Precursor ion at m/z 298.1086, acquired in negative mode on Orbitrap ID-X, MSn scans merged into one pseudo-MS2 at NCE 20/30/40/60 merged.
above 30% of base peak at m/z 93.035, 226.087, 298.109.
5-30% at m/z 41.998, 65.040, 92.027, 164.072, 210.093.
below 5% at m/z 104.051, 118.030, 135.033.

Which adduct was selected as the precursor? [M-H]-
What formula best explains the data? C17H17NO4
In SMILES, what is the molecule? CCOc1ccc(C(=O)NCc2cccc(C(=O)O)c2)cc1
